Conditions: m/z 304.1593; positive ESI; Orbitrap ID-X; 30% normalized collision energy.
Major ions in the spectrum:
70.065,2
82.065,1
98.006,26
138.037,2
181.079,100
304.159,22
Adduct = [M+H]+
Formula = C15H21N5S
Groups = tertiary amine, piperidine, thiazole, pyrimidine
Smiles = n1cc(C)cnc1N(C)C1CCCN(Cc2cncs2)C1
Name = N,5-dimethyl-N-{1-[(1,3-thiazol-5-yl)methyl]piperidin-3-yl}pyrimidin-2-amine
